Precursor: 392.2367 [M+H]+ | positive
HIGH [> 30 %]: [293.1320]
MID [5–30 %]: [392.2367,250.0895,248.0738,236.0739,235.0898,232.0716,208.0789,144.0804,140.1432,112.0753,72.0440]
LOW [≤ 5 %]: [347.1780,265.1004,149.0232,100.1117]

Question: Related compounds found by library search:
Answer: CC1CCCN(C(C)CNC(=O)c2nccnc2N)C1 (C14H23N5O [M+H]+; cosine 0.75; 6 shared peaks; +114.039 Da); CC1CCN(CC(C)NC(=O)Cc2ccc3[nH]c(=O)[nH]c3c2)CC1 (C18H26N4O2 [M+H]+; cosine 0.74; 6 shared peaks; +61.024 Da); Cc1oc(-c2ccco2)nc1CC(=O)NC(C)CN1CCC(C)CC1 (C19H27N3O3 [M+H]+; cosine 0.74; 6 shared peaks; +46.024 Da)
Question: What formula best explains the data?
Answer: C21H33N3O2S
Question: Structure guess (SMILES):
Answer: C(CCNC(=O)C1CCc2sc(C(=O)N(C)C)cc2C1)N1CCC(C)CC1
Question: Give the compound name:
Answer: N2,N2-DIMETHYL-N5-[3-(4-METHYLPIPERIDIN-1-YL)PROPYL]-4,5,6,7-TETRAHYDRO-1-BENZOTHIOPHENE-2,5-DICARBOXAMIDE
Question: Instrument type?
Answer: Orbitrap ID-X
Question: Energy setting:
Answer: 45% (normalized)
